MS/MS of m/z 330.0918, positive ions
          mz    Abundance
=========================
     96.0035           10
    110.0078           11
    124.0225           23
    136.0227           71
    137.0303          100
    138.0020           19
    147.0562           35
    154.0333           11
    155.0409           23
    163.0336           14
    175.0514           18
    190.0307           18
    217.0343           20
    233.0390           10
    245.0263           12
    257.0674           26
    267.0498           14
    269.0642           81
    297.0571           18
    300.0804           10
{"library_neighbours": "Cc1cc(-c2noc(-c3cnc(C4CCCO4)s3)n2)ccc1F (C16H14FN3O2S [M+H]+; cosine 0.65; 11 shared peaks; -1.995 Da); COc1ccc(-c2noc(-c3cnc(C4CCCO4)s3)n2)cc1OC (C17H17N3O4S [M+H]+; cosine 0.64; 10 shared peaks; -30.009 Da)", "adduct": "[M+H]+", "formula": "C16H15N3O3S", "rdbe": "11", "name": "3-(4-methoxyphenyl)-5-[2-(oxolan-2-yl)-1,3-thiazol-5-yl]-1,2,4-oxadiazole", "smiles": "COc1ccc(-c2noc(-c3cnc(C4CCCO4)s3)n2)cc1", "instrument": "Bruker timsTOF Pro 2", "collision_energy": "40 eV"}
